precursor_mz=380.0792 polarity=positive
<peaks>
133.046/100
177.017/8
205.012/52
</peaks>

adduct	[M+H]+
neutral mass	379.0712
formula	C18H18FNO3S2
precursor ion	C18H19FNO3S2+
fragments	205.012 C11H6FOS+, 177.017 C10H6FS+
smiles	C=CCN(C(=O)c1ccc(-c2ccccc2F)s1)C1CCS(=O)(=O)C1
instrument	Bruker timsTOF Pro 2
collision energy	60 eV
ccs	186.7
